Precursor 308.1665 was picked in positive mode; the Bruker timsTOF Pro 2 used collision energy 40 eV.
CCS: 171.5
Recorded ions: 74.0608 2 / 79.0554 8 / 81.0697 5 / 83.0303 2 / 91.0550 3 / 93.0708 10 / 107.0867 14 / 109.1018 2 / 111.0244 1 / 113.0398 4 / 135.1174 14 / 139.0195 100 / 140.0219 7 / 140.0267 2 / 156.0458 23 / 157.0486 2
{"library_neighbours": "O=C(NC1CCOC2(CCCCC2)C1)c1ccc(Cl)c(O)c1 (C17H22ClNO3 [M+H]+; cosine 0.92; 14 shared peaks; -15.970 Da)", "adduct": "[M+H]+", "candidate_formulas": "C10H22FN7OS (+0.5 ppm), C17H22FNO3 (+2.8 ppm), C10H25N7S2 (-6.7 ppm), C12H25N3O4S (+8.6 ppm); 21 CHNOPSFCl formulas within 10 ppm", "formula": "C17H22FNO3", "fragments": "156.0458 C7H7FNO2+, 139.0195 C7H4FO2+, 113.0398 C6H6FO+, 81.0697 C6H9+", "smiles": "O=C(NC1CCOC2(CCCCC2)C1)c1ccc(O)cc1F"}
